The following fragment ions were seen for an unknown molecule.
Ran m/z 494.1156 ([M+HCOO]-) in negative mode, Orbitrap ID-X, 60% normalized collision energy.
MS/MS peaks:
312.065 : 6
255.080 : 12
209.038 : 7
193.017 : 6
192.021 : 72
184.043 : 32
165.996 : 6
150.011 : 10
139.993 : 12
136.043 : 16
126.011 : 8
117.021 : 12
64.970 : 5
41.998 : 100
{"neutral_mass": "449.1176", "precursor_ion": "C22H25ClN3O6S-", "formula": "C21H24ClN3O4S", "smiles": "CCN(CC)S(=O)(=O)c1ccc(C(=O)NC2CC(=O)N(c3ccc(Cl)cc3)C2)cc1"}
